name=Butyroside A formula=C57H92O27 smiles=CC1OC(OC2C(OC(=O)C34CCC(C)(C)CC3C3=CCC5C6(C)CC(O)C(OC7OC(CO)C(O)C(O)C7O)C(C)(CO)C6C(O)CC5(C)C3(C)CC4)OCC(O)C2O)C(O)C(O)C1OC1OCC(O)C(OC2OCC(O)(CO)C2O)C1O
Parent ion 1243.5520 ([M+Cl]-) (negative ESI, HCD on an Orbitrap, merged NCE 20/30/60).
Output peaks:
"71.0135","66.7" (C3H3O2-)
"85.0290","100.0" (C4H5O2-)
"113.0240","61.4" (C5H5O3-)
"131.0353","60.2" (C5H7O4-)
"469.1554","77.7" (C18H29O14-)
